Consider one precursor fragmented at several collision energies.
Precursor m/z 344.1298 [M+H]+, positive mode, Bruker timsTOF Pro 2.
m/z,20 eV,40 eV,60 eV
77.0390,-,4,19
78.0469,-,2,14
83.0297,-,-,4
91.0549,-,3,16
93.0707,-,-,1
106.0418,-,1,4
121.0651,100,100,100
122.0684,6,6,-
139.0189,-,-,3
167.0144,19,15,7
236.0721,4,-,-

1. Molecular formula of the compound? C19H18FNO4
2. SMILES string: COc1ccc(CN(C(=O)c2ccc(C(=O)O)cc2F)C2CC2)cc1
